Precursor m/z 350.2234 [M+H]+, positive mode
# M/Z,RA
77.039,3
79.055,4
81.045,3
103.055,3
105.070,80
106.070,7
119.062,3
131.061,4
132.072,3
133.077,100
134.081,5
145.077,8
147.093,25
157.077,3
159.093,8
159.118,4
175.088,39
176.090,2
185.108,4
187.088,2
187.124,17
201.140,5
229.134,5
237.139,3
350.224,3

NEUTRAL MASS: 349.2154
FORMULA: C22H27N3O
PRECURSOR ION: C22H28N3O+
SMILES: Cc1cccc(CNC(=O)C2C3CCC2(c2ccnn2C2CCC2)C3)c1
INSTRUMENT: Bruker timsTOF Pro 2
COLLISION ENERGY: 40 eV
CCS: 190.9
